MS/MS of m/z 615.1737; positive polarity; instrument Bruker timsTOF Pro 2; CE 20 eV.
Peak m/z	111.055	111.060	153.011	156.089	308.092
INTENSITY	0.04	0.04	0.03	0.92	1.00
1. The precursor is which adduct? [2M+H]+
2. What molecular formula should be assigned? C13H14ClN5O2
3. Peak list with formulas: 156.089 C5H10N5O+, 153.011 C8H6ClO+
4. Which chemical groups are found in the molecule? amide; primary amine; benzene ring; aryl chloride
5. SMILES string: NCCn1cc(C(=O)NC2COc3c(Cl)cccc32)nn1
